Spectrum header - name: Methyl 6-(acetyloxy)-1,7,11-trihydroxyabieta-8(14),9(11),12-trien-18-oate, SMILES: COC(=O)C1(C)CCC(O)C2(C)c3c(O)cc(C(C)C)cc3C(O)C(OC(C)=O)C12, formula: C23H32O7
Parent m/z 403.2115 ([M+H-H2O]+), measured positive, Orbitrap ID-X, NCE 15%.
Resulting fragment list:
325.1801 [100] 265.1590 [75] 283.1697 [65] 343.1907 [18] 311.1646 [16] 115.0754 [11] 315.1958 [3] 201.1277 [2] 293.1547 [2]
